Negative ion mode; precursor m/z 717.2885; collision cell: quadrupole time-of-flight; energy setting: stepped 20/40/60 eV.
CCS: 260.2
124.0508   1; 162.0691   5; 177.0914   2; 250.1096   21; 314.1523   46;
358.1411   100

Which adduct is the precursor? [2M-H]-. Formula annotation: C18H21N3O5. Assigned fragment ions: 358.1411 C18H20N3O5-; 314.1523 C17H20N3O3-; 162.0691 C8H8N3O-. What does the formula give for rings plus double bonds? 10. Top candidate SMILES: c1c2c(cc(OC)c1OC)C(CC(=O)O)N(C(=O)Cn1cccn1)CC2.
